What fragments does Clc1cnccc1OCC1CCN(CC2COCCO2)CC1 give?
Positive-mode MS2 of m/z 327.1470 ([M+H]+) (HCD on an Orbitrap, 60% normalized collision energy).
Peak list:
peaks = {45.0333: (19, "C2H5O+"), 57.0332: (16, "C3H5O+"), 67.0538: (8, "C5H7+"), 68.0491: (11, "C4H6N+"), 70.0647: (11, "C4H8N+"), 82.0647: (13, "C5H8N+"), 83.0725: (12, "C5H9N+"), 95.0725: (8, "C6H9N+"), 96.0804: (15, "C6H10N+"), 98.0960: (7, "C6H12N+"), 110.0960: (33, "C7H12N+"), 111.1039: (7, "C7H13N+"), 112.1116: (15, "C7H14N+"), 196.0521: (8, "C10H11ClNO+"), 239.0945: (100, "C12H16ClN2O+"), 265.1101: (17, "C14H18ClN2O+")}
